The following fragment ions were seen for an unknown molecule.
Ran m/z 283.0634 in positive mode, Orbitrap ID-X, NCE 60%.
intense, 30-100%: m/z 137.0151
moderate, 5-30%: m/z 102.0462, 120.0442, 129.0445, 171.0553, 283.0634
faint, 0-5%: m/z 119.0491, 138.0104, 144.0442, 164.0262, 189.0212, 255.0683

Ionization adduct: [M+H]+. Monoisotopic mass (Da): 282.0560. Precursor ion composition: C16H12ClN2O+. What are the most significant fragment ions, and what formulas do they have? 255.0683 C15H12ClN2+, 171.0553 C10H7N2O+. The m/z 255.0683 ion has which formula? C15H12ClN2+. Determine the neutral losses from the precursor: CO (carbon monoxide) to 255.0683. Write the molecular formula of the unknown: C16H11ClN2O. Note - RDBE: 12. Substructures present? phenol, benzene ring, pyrimidine, aryl chloride. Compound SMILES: Oc1ccc(-c2nccc(-c3ccc(Cl)cc3)n2)cc1.
